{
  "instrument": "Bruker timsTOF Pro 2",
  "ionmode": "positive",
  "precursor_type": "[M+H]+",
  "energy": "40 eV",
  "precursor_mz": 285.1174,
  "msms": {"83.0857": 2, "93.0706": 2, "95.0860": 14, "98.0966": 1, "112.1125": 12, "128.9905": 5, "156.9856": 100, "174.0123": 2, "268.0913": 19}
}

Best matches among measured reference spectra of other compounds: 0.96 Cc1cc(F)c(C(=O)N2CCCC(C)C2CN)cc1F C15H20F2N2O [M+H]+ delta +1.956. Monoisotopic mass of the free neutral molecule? 284.1092. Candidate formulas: C15H16N4S (+2.0 ppm), C14H18ClFN2O (+3.4 ppm), C11H24O4S2 (-5.2 ppm), C17H14F2N2 (-8.4 ppm), C9H21ClN4O2S (+9.7 ppm); 29 CHNOPSFCl formulas within 10 ppm. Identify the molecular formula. C14H18ClFN2O. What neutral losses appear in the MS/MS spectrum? H3N (ammonia) to 268.0913. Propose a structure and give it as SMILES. CC1CCCN(C(=O)c2ccc(Cl)cc2F)C1CN.
